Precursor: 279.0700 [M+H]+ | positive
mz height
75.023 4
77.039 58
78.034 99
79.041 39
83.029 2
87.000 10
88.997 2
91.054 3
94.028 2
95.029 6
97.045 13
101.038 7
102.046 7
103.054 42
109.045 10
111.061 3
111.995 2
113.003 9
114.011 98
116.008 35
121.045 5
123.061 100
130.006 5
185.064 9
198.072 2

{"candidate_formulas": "C14H12ClFN2O (+1.8 ppm), C11H13ClF2N2O2 (-2.3 ppm), C9H15ClN4O2S (+8.3 ppm); 43 CHNOPSFCl formulas within 10 ppm", "formula": "C14H12ClFN2O", "precursor_ion": "C14H13ClFN2O+", "smiles": "Cc1cc(CNC(=O)c2ccncc2Cl)ccc1F", "name": "3-chloro-N-[(4-fluoro-3-methylphenyl)methyl]pyridine-4-carboxamide", "instrument": "Bruker timsTOF Pro 2", "collision_energy": "60 eV", "ccs": "169.9"}
